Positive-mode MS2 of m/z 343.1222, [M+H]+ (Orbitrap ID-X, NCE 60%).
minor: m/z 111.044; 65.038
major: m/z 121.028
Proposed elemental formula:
C17H18N4O2S
Note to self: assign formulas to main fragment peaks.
121.028 C7H5O2+
RDBE:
11
Substructures:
amide; benzene ring; thiophene
Suggested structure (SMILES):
CC(C)Oc1ccc(C(=O)NCc2cn(-c3ccsc3)nn2)cc1
Which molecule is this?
4-(propan-2-yloxy)-N-{[1-(thiophen-3-yl)-1H-1,2,3-triazol-4-yl]methyl}benzamide
